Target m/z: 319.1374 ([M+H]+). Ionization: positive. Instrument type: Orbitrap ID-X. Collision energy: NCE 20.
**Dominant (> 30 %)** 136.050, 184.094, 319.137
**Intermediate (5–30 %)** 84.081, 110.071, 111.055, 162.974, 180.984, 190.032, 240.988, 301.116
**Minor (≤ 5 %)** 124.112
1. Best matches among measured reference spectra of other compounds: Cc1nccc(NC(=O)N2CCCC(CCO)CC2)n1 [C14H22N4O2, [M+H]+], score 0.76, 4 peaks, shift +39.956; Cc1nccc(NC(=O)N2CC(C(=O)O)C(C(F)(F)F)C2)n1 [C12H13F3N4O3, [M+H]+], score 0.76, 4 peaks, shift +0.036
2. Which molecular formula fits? C13H17F3N4O2
3. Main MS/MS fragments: 184.094 C7H13F3NO+, 136.050 C6H6N3O+, 111.055 C5H7N2O+, 110.071 C5H8N3+, 84.081 C5H10N+
4. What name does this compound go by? 4-hydroxy-N-(2-methylpyrimidin-4-yl)-4-(trifluoromethyl)azepane-1-carboxamide
5. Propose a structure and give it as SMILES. Cc1nccc(NC(=O)N2CCCC(O)(C(F)(F)F)CC2)n1
